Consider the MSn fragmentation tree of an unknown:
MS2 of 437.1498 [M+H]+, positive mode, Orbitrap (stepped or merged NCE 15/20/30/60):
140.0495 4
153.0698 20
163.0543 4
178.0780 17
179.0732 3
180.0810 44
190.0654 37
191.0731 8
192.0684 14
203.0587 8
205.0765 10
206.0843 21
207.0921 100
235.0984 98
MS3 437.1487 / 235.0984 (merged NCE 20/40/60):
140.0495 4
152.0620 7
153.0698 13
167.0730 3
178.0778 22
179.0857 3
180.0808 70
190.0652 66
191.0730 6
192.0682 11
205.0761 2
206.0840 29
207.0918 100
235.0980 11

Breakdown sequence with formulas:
C22H22ClN6O2+, minus C8H11ClN2O2 gives C14H11N4+
{"formula": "C22H21ClN6O2", "name": "Losartan carboxylic acid", "smiles": "CCCCc1nc(Cl)c(C(=O)O)n1Cc1ccc(-c2ccccc2-c2nn[nH]n2)cc1"}
